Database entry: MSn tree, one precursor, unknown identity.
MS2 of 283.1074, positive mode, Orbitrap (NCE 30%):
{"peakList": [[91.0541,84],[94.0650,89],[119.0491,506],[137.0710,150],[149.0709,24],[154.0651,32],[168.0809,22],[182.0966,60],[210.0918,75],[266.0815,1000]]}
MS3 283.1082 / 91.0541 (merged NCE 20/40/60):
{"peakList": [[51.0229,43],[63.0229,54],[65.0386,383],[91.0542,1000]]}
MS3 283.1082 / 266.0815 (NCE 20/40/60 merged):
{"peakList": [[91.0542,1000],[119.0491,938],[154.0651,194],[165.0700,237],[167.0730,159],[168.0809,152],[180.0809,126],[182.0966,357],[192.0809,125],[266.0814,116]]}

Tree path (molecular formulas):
C16H15N2O3+, minus C9H8N2O3 gives C7H7+
C16H15N2O3+, minus H3N gives C16H12NO3+
Adduct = [M+H]+
Formula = C16H14N2O3
Smiles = NC(=O)c1cccc(NC(=O)C2COc3ccccc32)c1
Name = N-(3-carbamoylphenyl)-2,3-dihydro-1-benzofuran-3-carboxamide
